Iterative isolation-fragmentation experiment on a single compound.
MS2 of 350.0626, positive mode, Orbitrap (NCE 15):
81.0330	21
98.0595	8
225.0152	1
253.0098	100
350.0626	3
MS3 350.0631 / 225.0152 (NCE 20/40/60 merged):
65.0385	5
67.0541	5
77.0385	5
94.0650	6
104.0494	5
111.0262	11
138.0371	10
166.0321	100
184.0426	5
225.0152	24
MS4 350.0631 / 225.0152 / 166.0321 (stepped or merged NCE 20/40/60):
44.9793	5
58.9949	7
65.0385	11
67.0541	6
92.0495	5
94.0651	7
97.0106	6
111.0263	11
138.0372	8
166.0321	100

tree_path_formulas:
C15H16N3O3S2+, minus C6H7NO2 gives C9H9N2OS2+, minus CHNS gives C8H8NOS+
Ion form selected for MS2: [M+H]+
Empirical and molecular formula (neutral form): C15H15N3O3S2
What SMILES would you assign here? Cc1sc2nc(SCC(=O)NCc3ccco3)[nH]c(=O)c2c1C
Record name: 2-[(5,6-dimethyl-4-oxo-3,4-dihydrothieno[2,3-d]pyrimidin-2-yl)sulfanyl]-N-(2-furylmethyl)acetamide
